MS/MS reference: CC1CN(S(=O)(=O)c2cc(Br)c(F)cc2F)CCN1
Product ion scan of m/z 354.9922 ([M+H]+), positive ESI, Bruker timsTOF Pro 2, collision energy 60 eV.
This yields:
m/z,intensidad
71.073,2
85.077,100
99.092,19
112.012,7
192.931,4
254.891,2
Ion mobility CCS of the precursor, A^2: 169.2
